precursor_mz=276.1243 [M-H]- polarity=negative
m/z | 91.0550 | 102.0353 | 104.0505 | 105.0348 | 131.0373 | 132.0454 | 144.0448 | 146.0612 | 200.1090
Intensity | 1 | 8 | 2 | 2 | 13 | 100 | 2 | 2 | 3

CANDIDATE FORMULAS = C15H19NO4 (+0.6 ppm), C16H15N5 (-4.2 ppm), C9H20N5O3P (+4.3 ppm), C13H24FNS2 (-6.7 ppm), C13H18F3NO2 (+9.4 ppm); 15 CHNOPSFCl formulas within 10 ppm
FORMULA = C15H19NO4
PRECURSOR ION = C15H18NO4-
FRAGMENTS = 132.0454 C8H6NO-; 131.0373 C8H5NO-; 102.0353 C7H4N-
RDBE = 7
SMILES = COCc1ccccc1C(=O)N1CCCC(C(=O)O)C1
INSTRUMENT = Bruker timsTOF Pro 2
COLLISION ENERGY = 40 eV
CCS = 165.4
